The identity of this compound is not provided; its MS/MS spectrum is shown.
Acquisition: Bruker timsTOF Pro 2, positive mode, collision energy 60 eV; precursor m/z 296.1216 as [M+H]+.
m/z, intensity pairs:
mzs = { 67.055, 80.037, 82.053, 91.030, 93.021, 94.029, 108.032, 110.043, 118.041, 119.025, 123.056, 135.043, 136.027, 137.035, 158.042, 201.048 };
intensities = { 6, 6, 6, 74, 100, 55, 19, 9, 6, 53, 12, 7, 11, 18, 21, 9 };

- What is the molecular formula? C14H15F2N3O2
- Structure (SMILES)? N#CC1(C(=O)Nc2cccc(OCC(F)F)n2)CCCC1
